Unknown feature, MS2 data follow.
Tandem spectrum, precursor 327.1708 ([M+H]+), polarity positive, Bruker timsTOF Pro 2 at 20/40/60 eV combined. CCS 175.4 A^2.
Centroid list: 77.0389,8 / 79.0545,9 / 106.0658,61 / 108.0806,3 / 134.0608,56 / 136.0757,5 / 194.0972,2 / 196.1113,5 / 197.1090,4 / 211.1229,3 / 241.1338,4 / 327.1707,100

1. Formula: C19H22N2O3
2. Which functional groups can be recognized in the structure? ester; amide; methoxy; benzene ring; pyridine
3. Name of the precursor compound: methyl 3-[1-(2,6-dimethylpyridin-3-yl)-N-(2-methylphenyl)formamido]propanoate
4. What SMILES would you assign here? C(CN(C(=O)c1ccc(C)nc1C)c1ccccc1C)C(=O)OC
